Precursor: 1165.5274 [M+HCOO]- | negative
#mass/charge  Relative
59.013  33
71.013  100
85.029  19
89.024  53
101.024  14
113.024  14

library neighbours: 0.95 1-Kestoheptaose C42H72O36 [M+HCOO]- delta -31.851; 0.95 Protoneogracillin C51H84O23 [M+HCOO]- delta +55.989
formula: C53H84O25
diagnostic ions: 113.024 = hexuronic-acid or hexose ring fragment; 59.013 = acetate or sugar cross-ring ion
name: Saponarioside G
smiles: CC1(C)CCC2(C(=O)OC3OC(COC4OC(CO)C(O)C(O)C4O)C(O)C(OC4OC(CO)C(O)C(O)C4O)C3O)C(O)CC3(C)C(=CCC4C5(C)CCC(OC6OCC(O)C(O)C6O)C(C)(C(=O)O)C5CCC43C)C2C1
instrument: Orbitrap ID-X
collision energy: NCE 60%
